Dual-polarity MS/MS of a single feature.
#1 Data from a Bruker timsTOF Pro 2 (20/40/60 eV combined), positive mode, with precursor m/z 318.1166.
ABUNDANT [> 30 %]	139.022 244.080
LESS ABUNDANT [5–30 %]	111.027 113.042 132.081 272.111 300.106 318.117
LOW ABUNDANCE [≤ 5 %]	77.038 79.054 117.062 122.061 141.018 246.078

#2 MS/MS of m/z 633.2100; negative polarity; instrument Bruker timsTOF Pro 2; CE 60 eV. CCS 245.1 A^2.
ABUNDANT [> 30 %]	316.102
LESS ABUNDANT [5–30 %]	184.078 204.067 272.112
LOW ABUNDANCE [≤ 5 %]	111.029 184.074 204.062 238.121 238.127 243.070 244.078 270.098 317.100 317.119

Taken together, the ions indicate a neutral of 317.1093 from 318.1166 as [M+H]+, 317.1086 from 633.2100 as [2M-H]-.
- Formula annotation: C17H19NO3S
- What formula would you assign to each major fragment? from the [M+H]+ precursor, 272.111 C16H18NOS+; 244.080 C14H14NOS+; 139.022 C7H7OS+; 113.042 C6H9S+; 111.027 C6H7S+
- Structure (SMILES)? Cc1scc(C(=O)Nc2ccc(CC(C)C(=O)O)cc2)c1C
- What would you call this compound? 3-[4-(4,5-dimethylthiophene-3-amido)phenyl]-2-methylpropanoic acid
